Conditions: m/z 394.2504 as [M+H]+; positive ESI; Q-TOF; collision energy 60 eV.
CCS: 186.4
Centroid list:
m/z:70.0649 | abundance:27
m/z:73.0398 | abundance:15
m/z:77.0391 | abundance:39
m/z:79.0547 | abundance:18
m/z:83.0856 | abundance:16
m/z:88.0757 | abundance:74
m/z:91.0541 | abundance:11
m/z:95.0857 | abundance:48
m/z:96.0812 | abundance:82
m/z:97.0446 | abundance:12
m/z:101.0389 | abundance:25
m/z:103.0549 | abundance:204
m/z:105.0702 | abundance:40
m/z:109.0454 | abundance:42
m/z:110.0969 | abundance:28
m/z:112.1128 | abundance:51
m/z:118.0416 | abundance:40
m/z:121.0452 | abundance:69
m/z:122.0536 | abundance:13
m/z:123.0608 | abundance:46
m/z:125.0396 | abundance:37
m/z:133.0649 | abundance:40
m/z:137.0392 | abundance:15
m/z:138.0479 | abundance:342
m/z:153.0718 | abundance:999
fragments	153.0718 C9H10FO+; 96.0812 C6H10N+; 88.0757 C4H10NO+
formula	C21H32FN3O3
groups	methoxy, tertiary amine, urea, benzene ring, piperidine, morpholine, aryl fluoride
smiles	CCC1(N2CCOCC2)CCN(C(=O)NC(C)c2ccc(OC)c(F)c2)CC1
